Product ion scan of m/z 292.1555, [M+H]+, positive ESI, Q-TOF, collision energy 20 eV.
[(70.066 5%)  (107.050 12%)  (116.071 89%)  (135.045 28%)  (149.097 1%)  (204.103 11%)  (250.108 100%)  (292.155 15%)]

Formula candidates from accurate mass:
C17H17N5 (-0.6 ppm), C16H21NO4 (+4.0 ppm), C13H25NO4S (-7.6 ppm); 17 CHNOPSFCl formulas within 10 ppm
From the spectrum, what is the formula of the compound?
C16H21NO4
Fragment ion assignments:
250.108 C13H16NO4+; 204.103 C12H14NO2+; 135.045 C8H7O2+; 116.071 C5H10NO2+; 107.050 C7H7O+; 70.066 C4H8N+
Structure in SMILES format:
CC(C)Oc1ccccc1CC(=O)N1CCCC1C(=O)O
What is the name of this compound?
(2R)-1-{2-[2-(propan-2-yloxy)phenyl]acetyl}pyrrolidine-2-carboxylic acid
